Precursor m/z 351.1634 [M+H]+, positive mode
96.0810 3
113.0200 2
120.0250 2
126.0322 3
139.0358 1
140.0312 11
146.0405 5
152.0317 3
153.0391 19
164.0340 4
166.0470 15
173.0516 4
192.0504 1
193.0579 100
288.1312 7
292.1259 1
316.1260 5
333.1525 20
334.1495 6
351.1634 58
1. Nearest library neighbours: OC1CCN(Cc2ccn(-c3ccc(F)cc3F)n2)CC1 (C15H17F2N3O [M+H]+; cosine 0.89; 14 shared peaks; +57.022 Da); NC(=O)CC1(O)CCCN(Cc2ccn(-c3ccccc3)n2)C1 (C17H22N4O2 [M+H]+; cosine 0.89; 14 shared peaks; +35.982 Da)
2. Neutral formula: C17H20F2N4O2
3. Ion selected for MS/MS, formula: C17H21F2N4O2+
4. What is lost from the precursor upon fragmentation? H2O (water) to 333.1525
5. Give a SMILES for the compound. NC(=O)CC1(O)CCCN(Cc2ccn(-c3ccc(F)cc3F)n2)C1
6. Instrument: Bruker timsTOF Pro 2
7. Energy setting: 20/40/60 eV combined
8. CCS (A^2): 180.1
